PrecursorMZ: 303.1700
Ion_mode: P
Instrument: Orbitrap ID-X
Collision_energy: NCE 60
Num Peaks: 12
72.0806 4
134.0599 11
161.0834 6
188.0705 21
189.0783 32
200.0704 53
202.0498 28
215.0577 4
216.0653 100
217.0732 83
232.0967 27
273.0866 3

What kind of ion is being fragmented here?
[M+H]+
Empirical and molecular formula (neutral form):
C17H22N2O3
Deduce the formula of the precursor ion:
C17H23N2O3+
For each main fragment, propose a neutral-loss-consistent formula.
217.0732 C12H11NO3+; 216.0653 C12H10NO3+; 202.0498 C11H8NO3+; 200.0704 C12H10NO2+; 189.0783 C11H11NO2+
How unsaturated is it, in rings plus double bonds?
8
What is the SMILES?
COc1ccc(OC)c2c(=O)c(CN3CCCC3)c(C)[nH]c12
